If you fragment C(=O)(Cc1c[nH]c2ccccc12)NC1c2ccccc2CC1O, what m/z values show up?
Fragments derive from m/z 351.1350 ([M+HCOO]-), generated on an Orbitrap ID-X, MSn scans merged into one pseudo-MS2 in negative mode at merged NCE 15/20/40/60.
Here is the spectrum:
41.998 19 CNO-
44.014 10 CH2NO-
44.998 12
116.051 7 C8H6N-
118.066 2 C8H8N-
128.050 11 C9H6N-
130.066 25 C9H8N-
146.061 21 C9H8NO-
148.077 24 C9H10NO-
156.045 18 C10H6NO-
158.061 9 C10H8NO-
277.134 3 C18H17N2O-
287.119 17 C19H15N2O-
305.129 100 C19H17N2O2-
